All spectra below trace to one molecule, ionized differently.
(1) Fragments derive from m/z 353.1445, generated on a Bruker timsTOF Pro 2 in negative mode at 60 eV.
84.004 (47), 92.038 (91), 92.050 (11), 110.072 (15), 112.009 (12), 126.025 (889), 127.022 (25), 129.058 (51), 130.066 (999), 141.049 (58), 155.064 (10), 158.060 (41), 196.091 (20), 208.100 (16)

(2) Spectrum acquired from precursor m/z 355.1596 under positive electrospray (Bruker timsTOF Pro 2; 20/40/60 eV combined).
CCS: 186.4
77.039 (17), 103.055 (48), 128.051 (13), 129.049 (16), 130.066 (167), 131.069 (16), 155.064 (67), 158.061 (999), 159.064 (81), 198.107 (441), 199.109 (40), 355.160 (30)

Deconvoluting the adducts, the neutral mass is 354.1518 from 353.1445 as [M-H]-, 354.1523 from 355.1596 as [M+H]+.
Q: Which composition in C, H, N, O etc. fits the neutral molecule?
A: C19H22N4OS
Q: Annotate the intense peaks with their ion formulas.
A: from the [M+H]+ precursor, 198.107 C9H16N3S+; 158.061 C10H8NO+; 155.064 C7H11N2S+; 130.066 C9H8N+
Q: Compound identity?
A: 3-[4-(4,5-dimethyl-1,3-thiazol-2-yl)piperazine-1-carbonyl]-2-methyl-1H-indole
Q: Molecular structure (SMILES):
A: C(=O)(c1c(C)[nH]c2ccccc12)N1CCN(c2nc(C)c(C)s2)CC1
